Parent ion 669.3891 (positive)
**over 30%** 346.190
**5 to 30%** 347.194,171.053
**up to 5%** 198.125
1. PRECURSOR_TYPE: [2M+Na]+
2. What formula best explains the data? C20H25N3O
3. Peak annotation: 346.190 C20H25N3NaO+, 198.125 C12H17NNa+, 171.053 C8H8N2NaO+
4. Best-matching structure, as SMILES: Cc1cccc(CNC(=O)N2CC(C)(C)CC2c2ccccc2)n1
5. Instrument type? Bruker timsTOF Pro 2
6. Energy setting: 60 eV
7. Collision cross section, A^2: 259.9
